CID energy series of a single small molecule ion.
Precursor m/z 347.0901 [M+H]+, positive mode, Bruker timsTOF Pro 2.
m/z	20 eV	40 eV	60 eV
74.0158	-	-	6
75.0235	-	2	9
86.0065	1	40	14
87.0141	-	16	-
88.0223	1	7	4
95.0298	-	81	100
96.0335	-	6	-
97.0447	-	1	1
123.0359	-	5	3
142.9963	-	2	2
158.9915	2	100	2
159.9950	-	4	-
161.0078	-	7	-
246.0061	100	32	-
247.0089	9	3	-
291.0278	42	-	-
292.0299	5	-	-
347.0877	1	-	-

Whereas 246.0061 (C9H9FNO2S2+) is the most intense fragment under gentle conditions, 95.0298 (C6H4F+) prevails under harsh ones.
1. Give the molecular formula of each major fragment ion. 291.0278 C10H12FN2O3S2+, 246.0061 C9H9FNO2S2+, 158.9915 C6H4FO2S+, 95.0298 C6H4F+, 87.0141 C3H5NS+, 86.0065 C3H4NS+
2. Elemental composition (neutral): C14H19FN2O3S2
3. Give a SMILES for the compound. CC(C)(C)NC(=O)C1CSCN1S(=O)(=O)c1cccc(F)c1
